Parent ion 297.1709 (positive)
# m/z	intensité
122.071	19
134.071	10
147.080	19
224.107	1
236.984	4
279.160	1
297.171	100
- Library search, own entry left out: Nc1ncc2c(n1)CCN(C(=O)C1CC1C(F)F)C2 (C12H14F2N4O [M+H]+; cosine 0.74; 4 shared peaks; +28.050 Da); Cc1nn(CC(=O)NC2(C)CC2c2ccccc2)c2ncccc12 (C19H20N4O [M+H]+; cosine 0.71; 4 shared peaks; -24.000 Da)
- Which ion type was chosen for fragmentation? [M+H]+
- Write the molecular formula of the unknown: C17H20N4O
- Assign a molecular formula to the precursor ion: C17H21N4O+
- Assign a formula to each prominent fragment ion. 147.080 C10H11O+, 134.071 C7H8N3+, 122.071 C6H8N3+
- Structural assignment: CC(C)c1ccc(C(=O)N2CCc3nc(N)ncc3C2)cc1
- Which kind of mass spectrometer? Orbitrap ID-X
- Collision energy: 20% (normalized)
